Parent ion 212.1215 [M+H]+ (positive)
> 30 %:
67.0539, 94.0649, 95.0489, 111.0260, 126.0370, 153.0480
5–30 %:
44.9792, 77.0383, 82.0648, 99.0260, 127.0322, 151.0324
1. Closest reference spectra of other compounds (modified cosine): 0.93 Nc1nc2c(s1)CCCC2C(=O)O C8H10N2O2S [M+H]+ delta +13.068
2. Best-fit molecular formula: C10H17N3S
3. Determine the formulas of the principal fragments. 153.0480 C7H9N2S+, 151.0324 C7H7N2S+, 126.0370 C6H8NS+, 82.0648 C5H8N+, 67.0539 C5H7+
4. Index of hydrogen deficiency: 4
5. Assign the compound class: Amines
6. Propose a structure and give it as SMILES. s1c(N)nc2c1CC(NCCC)CC2
7. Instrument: Orbitrap ID-X
8. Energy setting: 60% (normalized)
